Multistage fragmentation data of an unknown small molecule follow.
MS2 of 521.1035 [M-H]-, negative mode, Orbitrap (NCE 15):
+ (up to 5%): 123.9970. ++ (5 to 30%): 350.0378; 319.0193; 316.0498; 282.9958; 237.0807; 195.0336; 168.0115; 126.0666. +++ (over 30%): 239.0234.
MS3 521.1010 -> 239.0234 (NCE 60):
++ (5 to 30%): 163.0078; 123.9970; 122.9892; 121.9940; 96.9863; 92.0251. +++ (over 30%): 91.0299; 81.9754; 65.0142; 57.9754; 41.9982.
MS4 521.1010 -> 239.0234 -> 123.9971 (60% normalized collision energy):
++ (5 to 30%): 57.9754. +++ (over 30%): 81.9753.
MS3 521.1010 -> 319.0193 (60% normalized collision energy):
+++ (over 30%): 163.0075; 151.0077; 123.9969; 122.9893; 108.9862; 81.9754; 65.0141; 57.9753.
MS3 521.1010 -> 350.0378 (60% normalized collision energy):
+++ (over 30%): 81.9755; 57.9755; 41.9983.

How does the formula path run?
C19H21N8O6S2- -(C6H9N3O3)-> C13H12N5O3S2-
What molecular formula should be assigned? C19H22N8O6S2. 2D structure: CON=C(C(=O)NC1C(=O)N2C(C(=O)O)=C(Cn3ccc(=N)n3CCO)CSC12)c1csc(N)n1. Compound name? cefoselisum.
